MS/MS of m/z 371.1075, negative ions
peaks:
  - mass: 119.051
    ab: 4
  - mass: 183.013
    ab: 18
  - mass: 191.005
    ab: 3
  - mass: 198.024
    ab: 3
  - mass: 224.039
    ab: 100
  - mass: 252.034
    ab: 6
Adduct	[M-H]-
Formula	C19H20N2O4S
Fragments	252.034 C11H10NO4S-; 224.039 C10H10NO3S-; 191.005 C9H5NO2S-; 183.013 C8H7O3S-; 119.051 C8H7O-
Smiles	Cc1ccc(N2CCC(NS(=O)(=O)c3ccc4c(c3)CCO4)C2=O)cc1
Instrument	Bruker timsTOF Pro 2
Collision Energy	40 eV
Ccs	264.0
